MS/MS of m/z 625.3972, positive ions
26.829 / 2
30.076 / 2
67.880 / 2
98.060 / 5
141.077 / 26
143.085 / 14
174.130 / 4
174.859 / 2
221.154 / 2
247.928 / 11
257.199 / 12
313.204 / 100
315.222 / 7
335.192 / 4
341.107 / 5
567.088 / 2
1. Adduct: [2M+H]+
2. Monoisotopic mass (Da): 312.1950
3. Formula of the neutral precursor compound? C18H24N4O
4. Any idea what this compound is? 1-(1,5-dimethyl-1H-1,2,3-triazole-4-carbonyl)-4,4-dimethyl-3-phenylpiperidine
5. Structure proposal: Cc1c(C(=O)N2CCC(C)(C)C(c3ccccc3)C2)nnn1C
6. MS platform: Bruker timsTOF Pro 2
7. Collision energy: 40 eV
8. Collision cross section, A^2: 241.6
